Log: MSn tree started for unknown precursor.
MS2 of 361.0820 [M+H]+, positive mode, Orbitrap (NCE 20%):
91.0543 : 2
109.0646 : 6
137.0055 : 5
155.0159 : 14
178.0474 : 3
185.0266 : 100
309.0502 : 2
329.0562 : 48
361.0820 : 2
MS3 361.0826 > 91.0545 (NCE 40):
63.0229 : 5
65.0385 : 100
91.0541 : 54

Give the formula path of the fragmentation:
C15H16F3N2O3S+ -(C8H9F3N2O3S)-> C7H7+
Question: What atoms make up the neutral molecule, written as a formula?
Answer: C15H15F3N2O3S
Question: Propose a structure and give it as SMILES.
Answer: COCc1ccccc1S(=O)(=O)NCc1cccc(C(F)(F)F)n1
